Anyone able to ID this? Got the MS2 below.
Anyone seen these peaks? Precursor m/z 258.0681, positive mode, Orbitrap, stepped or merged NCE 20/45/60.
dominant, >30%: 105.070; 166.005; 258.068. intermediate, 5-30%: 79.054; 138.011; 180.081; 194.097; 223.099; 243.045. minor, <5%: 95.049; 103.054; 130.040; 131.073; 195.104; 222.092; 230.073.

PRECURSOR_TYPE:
[M+H]+
Determine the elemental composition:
C15H12ClNO
Structure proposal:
Cc1ccc(C2=Nc3ccc(Cl)cc3OC2)cc1
